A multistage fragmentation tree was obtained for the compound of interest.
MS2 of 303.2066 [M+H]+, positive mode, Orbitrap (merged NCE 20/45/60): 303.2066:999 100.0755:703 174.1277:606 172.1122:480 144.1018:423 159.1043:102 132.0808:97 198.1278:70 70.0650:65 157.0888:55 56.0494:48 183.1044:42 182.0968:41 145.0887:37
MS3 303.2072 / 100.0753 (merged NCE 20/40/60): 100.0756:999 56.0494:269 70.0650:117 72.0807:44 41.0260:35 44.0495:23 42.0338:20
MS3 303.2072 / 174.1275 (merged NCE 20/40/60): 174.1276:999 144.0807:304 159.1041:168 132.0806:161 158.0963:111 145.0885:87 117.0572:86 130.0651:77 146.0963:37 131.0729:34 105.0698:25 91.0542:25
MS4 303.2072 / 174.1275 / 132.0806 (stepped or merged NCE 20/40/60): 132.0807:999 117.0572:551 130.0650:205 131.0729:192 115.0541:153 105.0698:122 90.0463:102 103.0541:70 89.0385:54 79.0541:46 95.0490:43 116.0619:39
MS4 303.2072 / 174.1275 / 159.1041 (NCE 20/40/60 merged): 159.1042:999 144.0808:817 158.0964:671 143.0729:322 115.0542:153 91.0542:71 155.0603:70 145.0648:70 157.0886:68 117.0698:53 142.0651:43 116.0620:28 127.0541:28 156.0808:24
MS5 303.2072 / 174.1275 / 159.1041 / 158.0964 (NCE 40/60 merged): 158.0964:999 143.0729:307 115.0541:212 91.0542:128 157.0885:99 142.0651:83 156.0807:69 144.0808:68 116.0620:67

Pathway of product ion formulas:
C18H27N2O2+, minus C13H17NO gives C5H10NO+
C18H27N2O2+, minus C6H11NO2 gives C12H16N+, minus C3H6 gives C9H10N+
C18H27N2O2+, minus C6H11NO2 gives C12H16N+, minus CH3 gives C11H13N+, minus H gives C11H12N+
Question: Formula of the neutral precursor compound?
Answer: C18H26N2O2
Question: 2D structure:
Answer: Cc1ccc2c(c1)c(C)c(C)n2CC(O)CN1CCOCC1
